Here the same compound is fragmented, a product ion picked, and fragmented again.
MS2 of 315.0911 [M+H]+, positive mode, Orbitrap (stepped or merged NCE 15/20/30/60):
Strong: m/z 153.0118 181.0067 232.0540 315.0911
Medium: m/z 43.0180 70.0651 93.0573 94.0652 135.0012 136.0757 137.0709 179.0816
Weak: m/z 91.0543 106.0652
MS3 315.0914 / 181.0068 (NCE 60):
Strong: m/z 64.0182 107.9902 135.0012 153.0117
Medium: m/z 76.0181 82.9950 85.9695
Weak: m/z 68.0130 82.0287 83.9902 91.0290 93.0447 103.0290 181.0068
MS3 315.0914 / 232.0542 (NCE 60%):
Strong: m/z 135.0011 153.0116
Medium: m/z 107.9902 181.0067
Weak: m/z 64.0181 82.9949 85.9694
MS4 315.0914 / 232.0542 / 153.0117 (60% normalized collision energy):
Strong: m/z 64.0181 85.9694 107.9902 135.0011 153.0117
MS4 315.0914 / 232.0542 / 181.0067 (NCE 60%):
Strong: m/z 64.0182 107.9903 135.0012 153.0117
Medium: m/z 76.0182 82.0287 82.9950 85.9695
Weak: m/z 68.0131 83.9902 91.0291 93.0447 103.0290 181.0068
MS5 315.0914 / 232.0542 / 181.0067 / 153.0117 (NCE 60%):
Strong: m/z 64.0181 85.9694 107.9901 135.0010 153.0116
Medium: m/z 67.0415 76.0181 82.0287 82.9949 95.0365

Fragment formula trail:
C15H15N4O2S+, minus C4H5NO gives C11H10N3OS+
Candidate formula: C15H14N4O2S
What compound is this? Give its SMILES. Cc1cc(C2CCCN2C(=O)c2nc3cccnc3s2)no1
